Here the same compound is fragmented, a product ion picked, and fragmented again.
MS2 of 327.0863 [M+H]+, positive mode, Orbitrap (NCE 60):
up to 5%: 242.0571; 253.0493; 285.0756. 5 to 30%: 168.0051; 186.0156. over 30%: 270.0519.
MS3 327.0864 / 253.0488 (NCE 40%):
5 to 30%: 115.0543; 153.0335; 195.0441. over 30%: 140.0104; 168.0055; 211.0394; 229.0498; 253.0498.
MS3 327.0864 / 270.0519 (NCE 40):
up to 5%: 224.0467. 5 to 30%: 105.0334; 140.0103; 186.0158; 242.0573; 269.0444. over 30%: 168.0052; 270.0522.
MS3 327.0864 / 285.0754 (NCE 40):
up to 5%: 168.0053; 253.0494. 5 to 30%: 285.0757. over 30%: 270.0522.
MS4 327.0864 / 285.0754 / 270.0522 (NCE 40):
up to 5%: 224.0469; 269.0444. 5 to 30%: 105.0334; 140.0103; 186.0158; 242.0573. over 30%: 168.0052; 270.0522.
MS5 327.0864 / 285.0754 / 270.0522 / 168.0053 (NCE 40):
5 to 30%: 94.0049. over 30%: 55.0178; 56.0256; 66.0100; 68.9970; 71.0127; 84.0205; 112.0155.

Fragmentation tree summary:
C18H15O6+, minus C3H6O2 gives C15H9O4+
C18H15O6+, minus C3H5O gives C15H10O5+
C18H15O6+, minus C2H2O gives C16H13O5+, minus CH3 gives C15H10O5+
Formula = C18H14O6
Class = Phenylpropanoids and polyketides > Flavonoids
Smiles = COc1c(OC(C)=O)cc(O)c2c(=O)cc(-c3ccccc3)oc12
